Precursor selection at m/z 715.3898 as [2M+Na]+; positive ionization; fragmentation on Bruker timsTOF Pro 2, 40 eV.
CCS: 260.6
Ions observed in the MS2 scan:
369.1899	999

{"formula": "C18H26N4O3"}
